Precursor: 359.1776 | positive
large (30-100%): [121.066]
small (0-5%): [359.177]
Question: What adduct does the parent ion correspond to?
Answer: [M+H]+
Question: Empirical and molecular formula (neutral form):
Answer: C20H23FN2O3
Question: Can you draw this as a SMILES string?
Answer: COc1ccc(CN2CCN(C(=O)c3ccc(OC)cc3F)CC2)cc1
Question: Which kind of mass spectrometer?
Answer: Bruker timsTOF Pro 2
Question: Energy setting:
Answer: 20 eV
Question: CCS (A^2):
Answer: 192.4
